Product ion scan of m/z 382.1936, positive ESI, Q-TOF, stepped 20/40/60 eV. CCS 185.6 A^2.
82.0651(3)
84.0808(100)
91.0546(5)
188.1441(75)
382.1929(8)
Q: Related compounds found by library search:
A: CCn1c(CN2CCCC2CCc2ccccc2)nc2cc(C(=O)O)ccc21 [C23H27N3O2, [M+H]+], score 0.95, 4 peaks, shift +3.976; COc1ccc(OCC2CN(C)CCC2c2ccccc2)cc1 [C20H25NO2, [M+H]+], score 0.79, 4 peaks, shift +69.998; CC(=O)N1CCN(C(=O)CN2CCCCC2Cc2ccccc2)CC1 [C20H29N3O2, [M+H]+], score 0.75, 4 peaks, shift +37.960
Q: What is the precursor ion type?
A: [M+H]+
Q: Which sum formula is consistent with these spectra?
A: C22H24FN3O2
Q: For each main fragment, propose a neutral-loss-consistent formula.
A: 91.0546 C7H7+; 84.0808 C5H10N+; 82.0651 C5H8N+
Q: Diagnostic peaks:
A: 91.0546 = benzyl/tropylium
Q: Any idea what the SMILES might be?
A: Fc1ccc(OCc2noc(CN3CCCC3CCc3ccccc3)n2)cc1
